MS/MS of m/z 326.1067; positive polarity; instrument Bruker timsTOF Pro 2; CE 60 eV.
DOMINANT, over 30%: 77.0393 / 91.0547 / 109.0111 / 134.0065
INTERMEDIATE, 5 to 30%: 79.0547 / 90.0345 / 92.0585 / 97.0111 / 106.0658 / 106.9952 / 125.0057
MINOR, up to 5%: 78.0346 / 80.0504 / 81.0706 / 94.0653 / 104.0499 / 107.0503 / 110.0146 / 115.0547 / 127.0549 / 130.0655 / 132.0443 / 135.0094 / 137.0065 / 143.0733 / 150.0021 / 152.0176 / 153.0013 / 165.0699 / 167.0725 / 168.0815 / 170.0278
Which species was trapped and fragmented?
[M+H]+
So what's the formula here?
C15H19NO5S
Proposed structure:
COCc1ccccc1S(=O)(=O)N1C2CCC1C(C(=O)O)C2
